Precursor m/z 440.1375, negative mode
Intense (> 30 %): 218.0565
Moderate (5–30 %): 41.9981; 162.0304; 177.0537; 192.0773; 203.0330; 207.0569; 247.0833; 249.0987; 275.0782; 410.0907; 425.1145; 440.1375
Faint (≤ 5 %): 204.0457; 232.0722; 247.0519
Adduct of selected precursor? [M-H]-. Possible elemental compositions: C21H20FN5O5 (-0.2 ppm), C14H23ClF3N9S (+2.3 ppm), C16H30Cl2N5O3P (-3.5 ppm); 107 CHNOPSFCl formulas within 5 ppm. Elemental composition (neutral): C21H20FN5O5. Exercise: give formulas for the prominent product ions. 425.1145 C20H16FN5O5-; 410.0907 C19H13FN5O5-; 218.0565 C10H8N3O3-. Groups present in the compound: amide; imide; methoxy; urea; benzene ring; imidazole; aryl fluoride. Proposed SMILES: COc1cc2nc(NC(=O)CN3C(=O)NC(C)(c4ccc(F)cc4)C3=O)[nH]c2cc1OC. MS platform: Orbitrap ID-X. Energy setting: 30% (normalized).
